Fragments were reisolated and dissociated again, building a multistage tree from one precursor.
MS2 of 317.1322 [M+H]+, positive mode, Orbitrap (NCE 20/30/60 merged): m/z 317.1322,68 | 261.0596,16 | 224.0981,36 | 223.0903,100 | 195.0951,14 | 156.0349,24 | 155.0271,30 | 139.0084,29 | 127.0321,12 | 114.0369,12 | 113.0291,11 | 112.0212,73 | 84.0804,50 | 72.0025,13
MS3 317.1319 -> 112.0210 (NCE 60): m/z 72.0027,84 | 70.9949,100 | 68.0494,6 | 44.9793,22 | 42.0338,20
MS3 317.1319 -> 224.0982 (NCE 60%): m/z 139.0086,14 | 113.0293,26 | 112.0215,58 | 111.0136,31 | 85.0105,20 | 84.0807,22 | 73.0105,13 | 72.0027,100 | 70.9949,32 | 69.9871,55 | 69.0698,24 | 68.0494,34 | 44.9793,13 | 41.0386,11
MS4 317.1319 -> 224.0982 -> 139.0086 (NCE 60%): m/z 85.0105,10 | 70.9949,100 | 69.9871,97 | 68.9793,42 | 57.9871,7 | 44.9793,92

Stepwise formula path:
C17H21N2O2S+ -(C12H15NO2)-> C5H6NS+
C17H21N2O2S+ -(C6H5O)-> C11H16N2OS+ -(C5H11N)-> C6H5NOS+
formula: C17H20N2O2S
smiles: Cc1nc(COc2ccccc2)sc1C(=O)NC1CCCC1
